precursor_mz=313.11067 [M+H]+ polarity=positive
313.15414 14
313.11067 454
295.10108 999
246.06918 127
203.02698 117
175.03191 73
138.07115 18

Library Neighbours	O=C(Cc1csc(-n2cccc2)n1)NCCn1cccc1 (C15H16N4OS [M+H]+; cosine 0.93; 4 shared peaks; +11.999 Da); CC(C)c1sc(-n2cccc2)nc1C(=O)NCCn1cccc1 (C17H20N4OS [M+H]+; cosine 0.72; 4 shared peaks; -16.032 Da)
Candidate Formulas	C8H20N6O3S2 (-1.4 ppm), C16H16N4OS (-3.5 ppm), C10H15F3N4O4 (-3.7 ppm); 25 CHNOPSFCl formulas within 5 ppm
Formula	C16H16N4OS
Precursor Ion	C16H17N4OS+
Fragments	295.10108 C16H15N4S+; 246.06918 C12H12N3OS+; 203.02698 C10H7N2OS+
Smiles	O=C(Cc1csc(-c2ccccn2)n1)NCCn1cccc1
Instrument	Orbitrap ID-X
Collision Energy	NCE 20%
